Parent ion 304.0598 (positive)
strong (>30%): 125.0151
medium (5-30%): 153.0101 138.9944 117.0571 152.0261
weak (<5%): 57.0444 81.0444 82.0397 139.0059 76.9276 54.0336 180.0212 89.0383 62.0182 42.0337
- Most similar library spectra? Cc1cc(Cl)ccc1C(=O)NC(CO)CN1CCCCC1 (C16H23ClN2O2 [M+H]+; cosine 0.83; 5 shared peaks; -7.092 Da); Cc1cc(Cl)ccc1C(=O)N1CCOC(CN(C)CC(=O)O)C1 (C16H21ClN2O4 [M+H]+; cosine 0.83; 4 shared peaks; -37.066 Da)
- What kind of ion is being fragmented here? [M+H]+
- Candidate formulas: C10H13N3O6S (+0.1 ppm), C13H10ClN5O2 (+0.7 ppm), C13H9F4NO3 (+2.2 ppm), C11H15ClN3O3P (-4.7 ppm); 28 CHNOPSFCl formulas within 5 ppm
- Assigned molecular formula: C13H10ClN5O2
- MS2 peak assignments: 153.0101 C8H6ClO+, 138.9944 C7H4ClO+, 125.0151 C7H6Cl+
- Which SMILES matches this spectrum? Cn1nnc2c(=O)n(CC(=O)c3ccc(Cl)cc3)cnc21
- Which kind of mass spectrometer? Orbitrap ID-X
- Energy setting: 60% (normalized)
